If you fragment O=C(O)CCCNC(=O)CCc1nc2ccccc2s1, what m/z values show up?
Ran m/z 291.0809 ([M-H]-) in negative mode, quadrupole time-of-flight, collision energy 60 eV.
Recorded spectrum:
134.007, 100 C7H4NS-; 124.022, 13; 102.056, 8 C4H8NO2-; 123.015, 6; 84.045, 4 C4H6NO-; 102.053, 2
Ion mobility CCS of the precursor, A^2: 180.3
